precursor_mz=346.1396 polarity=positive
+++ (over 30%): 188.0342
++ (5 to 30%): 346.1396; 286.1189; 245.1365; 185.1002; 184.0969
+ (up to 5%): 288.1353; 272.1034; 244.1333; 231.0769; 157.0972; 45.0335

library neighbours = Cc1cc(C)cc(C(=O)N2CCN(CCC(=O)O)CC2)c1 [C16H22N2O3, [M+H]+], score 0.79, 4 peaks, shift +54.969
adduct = [M+H]+
formula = C17H19N3O5
fragments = 286.1189 C15H16N3O3+, 188.0342 C10H6NO3+, 45.0335 C2H5O+
smiles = COCC(=O)N1CCN(C(=O)c2ccc3c(c2)C(=O)N(C)C3=O)CC1
instrument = Orbitrap ID-X
collision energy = NCE 20%
